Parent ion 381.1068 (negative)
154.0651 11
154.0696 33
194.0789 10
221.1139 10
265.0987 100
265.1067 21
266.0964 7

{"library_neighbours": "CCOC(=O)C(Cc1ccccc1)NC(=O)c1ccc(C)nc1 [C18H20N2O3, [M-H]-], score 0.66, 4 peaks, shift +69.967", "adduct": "[M+HCOO]-", "candidate_formulas": "C17H15F3N2O2 (+0.1 ppm), C9H18Cl2N10 (-2.1 ppm), C10H21FO11 (+5.4 ppm), C9H23Cl2FN6S (+5.9 ppm), C17H21ClN2OS (+6.8 ppm); 80 CHNOPSFCl formulas within 10 ppm", "formula": "C17H15F3N2O2", "smiles": "O=C(c1cncc(-c2ccccc2)c1)N1CCC(O)(C(F)(F)F)C1", "instrument": "Bruker timsTOF Pro 2", "collision_energy": "40 eV", "ccs": "181.3"}
